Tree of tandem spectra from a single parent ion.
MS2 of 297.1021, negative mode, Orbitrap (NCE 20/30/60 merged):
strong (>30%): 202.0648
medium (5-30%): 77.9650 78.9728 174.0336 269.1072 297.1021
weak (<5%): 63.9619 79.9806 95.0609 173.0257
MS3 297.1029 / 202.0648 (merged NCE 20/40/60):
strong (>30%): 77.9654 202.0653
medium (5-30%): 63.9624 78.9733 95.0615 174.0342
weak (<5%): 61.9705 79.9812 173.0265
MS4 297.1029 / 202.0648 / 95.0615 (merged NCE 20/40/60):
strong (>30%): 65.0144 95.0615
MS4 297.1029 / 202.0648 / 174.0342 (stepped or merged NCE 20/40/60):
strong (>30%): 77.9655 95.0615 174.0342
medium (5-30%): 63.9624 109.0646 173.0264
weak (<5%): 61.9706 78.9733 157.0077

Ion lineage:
C12H17N4O3S-, minus C5H5NO gives C7H12N3O2S-, minus C2H5NO2S gives C5H7N2-
C12H17N4O3S-, minus C5H5NO gives C7H12N3O2S-, minus C2H4 gives C5H8N3O2S-
1. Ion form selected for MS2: [M-H]-
2. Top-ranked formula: C12H18N4O3S
3. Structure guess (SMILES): C(Cc1cnoc1)NS(=O)(=O)c1c(C)nn(CC)c1C
